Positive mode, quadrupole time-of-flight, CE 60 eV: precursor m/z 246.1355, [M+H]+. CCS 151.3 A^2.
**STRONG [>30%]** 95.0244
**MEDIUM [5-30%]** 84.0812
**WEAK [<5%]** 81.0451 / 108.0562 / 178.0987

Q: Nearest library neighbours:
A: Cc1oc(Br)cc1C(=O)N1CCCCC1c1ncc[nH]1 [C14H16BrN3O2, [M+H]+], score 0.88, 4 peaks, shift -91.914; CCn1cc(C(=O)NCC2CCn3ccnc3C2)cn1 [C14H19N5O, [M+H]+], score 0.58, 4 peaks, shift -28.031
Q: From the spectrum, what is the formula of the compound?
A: C12H15N5O
Q: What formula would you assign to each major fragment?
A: 95.0244 C4H3N2O+, 84.0812 C5H10N+
Q: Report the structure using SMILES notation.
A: O=C(c1cc[nH]n1)N1CCCC1Cn1cccn1
